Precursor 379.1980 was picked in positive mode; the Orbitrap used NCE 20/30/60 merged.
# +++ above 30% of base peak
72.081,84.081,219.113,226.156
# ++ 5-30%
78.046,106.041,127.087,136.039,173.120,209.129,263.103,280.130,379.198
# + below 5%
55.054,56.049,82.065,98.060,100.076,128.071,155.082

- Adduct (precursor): [M+H]+
- Which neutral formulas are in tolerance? C9H28F2N10S2 (-0.2 ppm), C14H22F4N8 (+1.0 ppm), C18H26N4O5 (+1.1 ppm), C12H28F2N4O7 (-5.0 ppm); 34 CHNOPSFCl formulas within 5 ppm
- Give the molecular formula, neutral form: C18H26N4O5
- Which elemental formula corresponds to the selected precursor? C18H27N4O5+
- Peak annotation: 226.156 C11H20N3O2+; 219.113 C12H15N2O2+; 106.041 C7H6O+; 84.081 C5H10N+; 72.081 C4H10N+
- Class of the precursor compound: Carboxylic acids and derivatives / Amino acids, peptides, and analogues
- Best-matching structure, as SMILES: NC(CCCCNC(=O)OCc1ccc([N+](=O)[O-])cc1)C(=O)N1CCCC1
